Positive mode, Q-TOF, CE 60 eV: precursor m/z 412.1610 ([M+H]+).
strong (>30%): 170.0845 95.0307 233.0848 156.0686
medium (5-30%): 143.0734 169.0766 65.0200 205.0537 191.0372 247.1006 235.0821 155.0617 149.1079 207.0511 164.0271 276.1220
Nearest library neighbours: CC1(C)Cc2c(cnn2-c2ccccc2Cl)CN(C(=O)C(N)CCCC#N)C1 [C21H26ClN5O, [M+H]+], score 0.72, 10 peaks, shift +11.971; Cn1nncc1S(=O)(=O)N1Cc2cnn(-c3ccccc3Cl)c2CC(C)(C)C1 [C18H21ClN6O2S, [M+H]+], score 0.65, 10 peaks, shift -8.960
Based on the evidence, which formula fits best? C20H24ClF2N3O2
Annotate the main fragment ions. 169.0766 C11H9N2+; 95.0307 C3H5F2O+; 65.0200 C2H3F2+
Calc. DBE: 9
Assigned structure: CC1(C)Cc2c(cnn2-c2ccccc2Cl)CN(C(=O)CCOCC(F)F)C1
